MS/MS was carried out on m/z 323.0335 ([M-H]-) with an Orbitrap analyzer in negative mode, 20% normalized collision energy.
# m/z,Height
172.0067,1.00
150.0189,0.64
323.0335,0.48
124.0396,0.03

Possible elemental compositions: C10H16ClF3O4S (-0.7 ppm), C12H14ClFO7 (-1.3 ppm), C15H9N4O3P (-1.4 ppm), C13H12N2O6S (-2.6 ppm); 55 CHNOPSFCl formulas within 5 ppm
Which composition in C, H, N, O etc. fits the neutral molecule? C13H12N2O6S
Fragment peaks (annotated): 172.0067 C6H6NO3S-, 150.0189 C7H4NO3-, 124.0396 C6H6NO2-
Structure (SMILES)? COc1cncc(S(=O)(=O)Nc2ccc(C(=O)O)cc2O)c1
